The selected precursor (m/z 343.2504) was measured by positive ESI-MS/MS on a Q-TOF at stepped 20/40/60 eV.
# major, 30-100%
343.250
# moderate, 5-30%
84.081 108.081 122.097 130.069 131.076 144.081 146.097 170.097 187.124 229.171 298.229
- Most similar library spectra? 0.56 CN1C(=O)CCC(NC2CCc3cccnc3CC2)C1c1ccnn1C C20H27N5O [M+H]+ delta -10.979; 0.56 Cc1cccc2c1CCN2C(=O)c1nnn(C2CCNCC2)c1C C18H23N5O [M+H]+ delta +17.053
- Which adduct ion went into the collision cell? [M+H]+
- State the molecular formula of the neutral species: C20H30N4O
- Neutral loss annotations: CH3NO (formamide (or NH3 + CO)) to 298.229
- Functional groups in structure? amide, tertiary amine, aniline nitrogen, benzene ring, pyrrolidine
- Putative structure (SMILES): CC1CC(Nc2cccc(CN3CCCC3C(N)=O)c2)CN1C1CC1
